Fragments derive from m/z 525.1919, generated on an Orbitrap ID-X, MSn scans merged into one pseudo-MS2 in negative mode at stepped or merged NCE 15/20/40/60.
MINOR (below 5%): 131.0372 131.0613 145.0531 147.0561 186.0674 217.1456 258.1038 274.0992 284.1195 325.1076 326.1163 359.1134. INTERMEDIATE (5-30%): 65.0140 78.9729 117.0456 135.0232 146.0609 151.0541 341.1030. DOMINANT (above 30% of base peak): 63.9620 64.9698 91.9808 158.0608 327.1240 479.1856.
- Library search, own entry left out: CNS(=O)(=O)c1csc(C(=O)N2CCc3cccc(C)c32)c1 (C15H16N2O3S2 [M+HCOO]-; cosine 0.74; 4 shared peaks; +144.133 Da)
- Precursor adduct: [M+HCOO]-
- Candidate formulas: C15H34ClFN6O6S (+0.8 ppm), C24H28N6O3S (-1.4 ppm), C24H34ClN2O4P (-1.6 ppm), C17H34ClN8O2PS (-3.0 ppm); 144 CHNOPSFCl formulas within 5 ppm
- Proposed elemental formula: C24H28N6O3S
- Ion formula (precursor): C25H29N6O5S-
- Name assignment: Sulfatinib
- Suggested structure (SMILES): Cc1cc2cc(Oc3ccnc(Nc4cccc(CS(=O)(=O)NCCN(C)C)c4)n3)ccc2[nH]1
